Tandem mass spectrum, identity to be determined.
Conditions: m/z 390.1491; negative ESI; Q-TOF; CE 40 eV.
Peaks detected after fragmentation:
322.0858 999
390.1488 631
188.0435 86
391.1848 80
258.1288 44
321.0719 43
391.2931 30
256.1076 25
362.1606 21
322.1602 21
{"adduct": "[M-H]-", "formula": "C19H25N3O4S", "smiles": "O=S1(=O)CCN(C(=O)c2ccc3c(c2)[nH]c(=O)n3C2CCCC2)CC(C)C1"}
